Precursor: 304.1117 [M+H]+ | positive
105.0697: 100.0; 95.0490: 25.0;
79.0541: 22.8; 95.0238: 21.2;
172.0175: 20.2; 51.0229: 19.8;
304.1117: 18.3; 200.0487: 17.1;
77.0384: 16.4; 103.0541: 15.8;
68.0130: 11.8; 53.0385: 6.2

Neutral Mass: 303.1041
Formula: C15H17N3O2S
Diagnostic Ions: 77.0384 = phenyl
Smiles: CCOC(=O)c1cnc(SCc2ccc(C)cc2)nc1N
Instrument: Orbitrap ID-X, MSn scans merged into one pseudo-MS2
Collision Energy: stepped or merged NCE 20/30/40/60
